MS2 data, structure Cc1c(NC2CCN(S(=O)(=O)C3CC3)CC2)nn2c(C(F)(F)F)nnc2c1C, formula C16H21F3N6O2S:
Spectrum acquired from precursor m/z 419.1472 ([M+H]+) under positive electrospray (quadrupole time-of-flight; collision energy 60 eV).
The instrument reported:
**BIG PEAKS [> 30 %]** 80.050 [C5H6N+]	212.075 [C8H8F2N5+]	217.070 [C8H8F3N4+]	232.081 [C8H9F3N5+]	258.096 [C10H11F3N5+]
**MID-SIZE PEAKS [5–30 %]** 82.066 [C5H8N+]	197.064 [C8H7F2N4+]	256.081 [C10H9F3N5+]
Ion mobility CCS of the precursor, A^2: 190.8
